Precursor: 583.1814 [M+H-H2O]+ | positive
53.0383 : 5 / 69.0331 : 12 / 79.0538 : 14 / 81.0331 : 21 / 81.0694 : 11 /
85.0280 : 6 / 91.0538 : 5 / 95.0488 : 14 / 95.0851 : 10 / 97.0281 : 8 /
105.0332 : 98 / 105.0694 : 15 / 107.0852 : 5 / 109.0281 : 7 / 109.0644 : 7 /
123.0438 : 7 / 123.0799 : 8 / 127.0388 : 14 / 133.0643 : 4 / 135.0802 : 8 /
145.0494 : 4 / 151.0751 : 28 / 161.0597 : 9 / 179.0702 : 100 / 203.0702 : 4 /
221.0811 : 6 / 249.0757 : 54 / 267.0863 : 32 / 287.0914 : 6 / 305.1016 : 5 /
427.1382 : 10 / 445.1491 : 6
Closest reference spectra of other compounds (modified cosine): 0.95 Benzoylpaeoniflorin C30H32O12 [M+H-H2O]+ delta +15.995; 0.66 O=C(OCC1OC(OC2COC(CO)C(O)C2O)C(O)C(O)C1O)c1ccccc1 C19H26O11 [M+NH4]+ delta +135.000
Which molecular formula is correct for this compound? C30H32O13
Can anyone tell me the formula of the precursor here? C30H31O12+
What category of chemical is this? Lipids and lipid-like molecules / Prenol lipids
What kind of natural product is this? Terpenoids / Monoterpenoids
Identify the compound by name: Benzoyloxypaeoniflorin
Putative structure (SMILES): CC12CC3(O)OC(O1)C1(COC(=O)c4ccc(O)cc4)C3CC21OC1OC(COC(=O)c2ccccc2)C(O)C(O)C1O
Instrument: Orbitrap ID-X
Energy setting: stepped or merged NCE 15/20/60
